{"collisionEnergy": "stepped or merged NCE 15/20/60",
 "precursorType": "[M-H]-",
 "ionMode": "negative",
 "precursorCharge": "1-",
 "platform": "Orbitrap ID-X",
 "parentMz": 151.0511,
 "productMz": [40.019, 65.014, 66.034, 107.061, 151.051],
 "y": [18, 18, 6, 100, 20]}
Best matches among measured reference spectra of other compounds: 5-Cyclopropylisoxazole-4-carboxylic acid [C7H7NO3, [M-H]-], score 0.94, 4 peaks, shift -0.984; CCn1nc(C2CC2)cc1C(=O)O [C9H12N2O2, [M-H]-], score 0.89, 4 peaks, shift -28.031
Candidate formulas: C7H8N2O2 (-1.3 ppm)
From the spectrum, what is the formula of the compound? C7H8N2O2
What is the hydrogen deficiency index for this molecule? 5
Which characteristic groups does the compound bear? carboxylic acid; pyrazole
Structure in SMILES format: [nH]1nc(C(=O)O)cc1C1CC1
